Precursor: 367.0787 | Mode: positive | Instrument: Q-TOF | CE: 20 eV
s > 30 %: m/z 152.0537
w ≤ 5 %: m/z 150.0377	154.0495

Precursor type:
[M+H]+
From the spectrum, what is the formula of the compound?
C16H18N2O4S2
Contained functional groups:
sulfonamide, benzene ring, thiazole
2D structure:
Cc1cnc(C(NS(=O)(=O)c2cccc3c2OCCO3)C2CC2)s1
